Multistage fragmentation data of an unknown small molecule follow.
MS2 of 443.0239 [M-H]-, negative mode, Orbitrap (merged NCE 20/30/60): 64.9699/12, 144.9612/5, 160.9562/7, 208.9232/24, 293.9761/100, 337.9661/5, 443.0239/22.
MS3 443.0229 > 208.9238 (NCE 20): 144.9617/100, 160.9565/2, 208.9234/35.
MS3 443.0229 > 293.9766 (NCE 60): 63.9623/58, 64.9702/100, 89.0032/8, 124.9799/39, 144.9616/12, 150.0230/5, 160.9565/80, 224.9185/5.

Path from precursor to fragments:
C18H17Cl2N2O5S- -(C12H14N2O3)-> C6H3Cl2O2S-
C18H17Cl2N2O5S- -(C8H7NO2)-> C10H10Cl2NO3S-
Formula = C18H18Cl2N2O5S
Smiles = COc1ccc(NC(=O)c2cc(S(=O)(=O)N3CCOCC3)c(Cl)cc2Cl)cc1
